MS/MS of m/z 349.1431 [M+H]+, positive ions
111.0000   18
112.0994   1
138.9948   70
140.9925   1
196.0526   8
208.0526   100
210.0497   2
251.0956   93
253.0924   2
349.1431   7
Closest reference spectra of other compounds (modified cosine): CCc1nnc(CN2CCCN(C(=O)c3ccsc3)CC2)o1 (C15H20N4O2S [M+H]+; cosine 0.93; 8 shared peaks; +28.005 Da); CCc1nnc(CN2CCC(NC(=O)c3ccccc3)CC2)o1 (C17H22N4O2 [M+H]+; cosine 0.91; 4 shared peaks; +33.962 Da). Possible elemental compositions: C17H21ClN4O2 (+1.5 ppm), C12H26F2N2O3S2 (+1.5 ppm), C12H26FO8P (+2.6 ppm), C13H25N4O3PS (-7.7 ppm); 82 CHNOPSFCl formulas within 10 ppm. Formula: C17H21ClN4O2. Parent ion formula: C17H22ClN4O2+. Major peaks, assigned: 251.0956 C13H16ClN2O+, 208.0526 C11H11ClNO+, 196.0526 C10H11ClNO+, 138.9948 C7H4ClO+, 111.0000 C6H4Cl+. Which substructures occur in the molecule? amide, tertiary amine, benzene ring, aryl chloride. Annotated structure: CCc1nnc(CN2CCCN(C(=O)c3ccc(Cl)cc3)CC2)o1. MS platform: Bruker timsTOF Pro 2. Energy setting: stepped 20/40/60 eV. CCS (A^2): 183.5.
